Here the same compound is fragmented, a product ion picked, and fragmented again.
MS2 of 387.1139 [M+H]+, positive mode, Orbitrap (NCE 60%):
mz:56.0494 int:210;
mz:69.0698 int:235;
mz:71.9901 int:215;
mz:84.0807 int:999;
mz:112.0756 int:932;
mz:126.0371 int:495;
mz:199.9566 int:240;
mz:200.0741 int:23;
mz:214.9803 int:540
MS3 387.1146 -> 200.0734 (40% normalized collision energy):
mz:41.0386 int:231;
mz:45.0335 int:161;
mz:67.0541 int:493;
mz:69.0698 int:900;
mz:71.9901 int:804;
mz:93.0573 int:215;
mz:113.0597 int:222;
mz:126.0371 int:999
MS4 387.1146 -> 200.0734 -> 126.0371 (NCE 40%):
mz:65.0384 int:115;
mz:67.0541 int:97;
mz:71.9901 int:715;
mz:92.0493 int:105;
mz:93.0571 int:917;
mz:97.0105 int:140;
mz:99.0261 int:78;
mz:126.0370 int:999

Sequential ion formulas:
C17H24ClN2O4S+ -(C8H10ClNO2)-> C9H14NO2S+ -(C3H6O2)-> C6H8NS+
Elemental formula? C17H23ClN2O4S
Output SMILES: CCOC(=O)C1CCN(C(=S)Nc2cc(OC)c(Cl)cc2OC)CC1
Proper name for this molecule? ethyl 1-[(4-chloro-2,5-dimethoxyphenyl)carbamothioyl]piperidine-4-carboxylate
